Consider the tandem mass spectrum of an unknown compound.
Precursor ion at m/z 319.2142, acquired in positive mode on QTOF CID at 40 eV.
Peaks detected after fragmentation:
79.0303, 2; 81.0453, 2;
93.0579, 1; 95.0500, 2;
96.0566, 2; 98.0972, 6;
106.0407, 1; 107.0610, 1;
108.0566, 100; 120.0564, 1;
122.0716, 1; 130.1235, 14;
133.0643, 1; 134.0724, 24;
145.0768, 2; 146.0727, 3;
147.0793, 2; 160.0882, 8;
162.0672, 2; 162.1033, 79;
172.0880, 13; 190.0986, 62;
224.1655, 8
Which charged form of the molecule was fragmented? [M+H]+
What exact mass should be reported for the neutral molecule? 318.2056
Ion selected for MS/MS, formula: C17H27N4O2+
Which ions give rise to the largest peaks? 190.0986 C10H12N3O+, 162.1033 C9H12N3+, 134.0724 C7H8N3+, 130.1235 C7H16NO+, 108.0566 C5H6N3+
Give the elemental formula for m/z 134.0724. C7H8N3+
Which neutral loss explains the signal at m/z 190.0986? C7H15NO
Best-fit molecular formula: C17H26N4O2
How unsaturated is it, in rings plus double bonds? 7
Q: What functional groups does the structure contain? amide; methoxy; piperidine
Compound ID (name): 2-{4-[3-(methoxymethyl)piperidine-1-carbonyl]piperidin-1-yl}pyrazine
SMILES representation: COCC1CCCN(C(=O)C2CCN(c3cnccn3)CC2)C1
